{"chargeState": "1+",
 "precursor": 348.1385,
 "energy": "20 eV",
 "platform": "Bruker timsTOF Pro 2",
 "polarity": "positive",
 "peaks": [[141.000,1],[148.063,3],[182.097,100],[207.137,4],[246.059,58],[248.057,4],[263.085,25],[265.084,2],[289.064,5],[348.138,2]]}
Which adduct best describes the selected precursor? [M+H]+
Best-fit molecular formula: C17H21N3O3S
Compound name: 1-[(2-benzenesulfonamidophenyl)methyl]-3-propylurea
Molecular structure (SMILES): CCCNC(=O)NCc1ccccc1NS(=O)(=O)c1ccccc1
